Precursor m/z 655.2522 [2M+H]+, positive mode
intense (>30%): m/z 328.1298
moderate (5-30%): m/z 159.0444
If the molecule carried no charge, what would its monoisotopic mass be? 327.1219. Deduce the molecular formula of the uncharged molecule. C17H17N3O4. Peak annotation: 328.1298 C17H18N3O4+; 159.0444 C10H7O2+. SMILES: Cc1nc(C2COCCN2C(=O)c2c(C)oc3ccccc23)no1. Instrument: Bruker timsTOF Pro 2. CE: 20 eV. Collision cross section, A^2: 242.2.
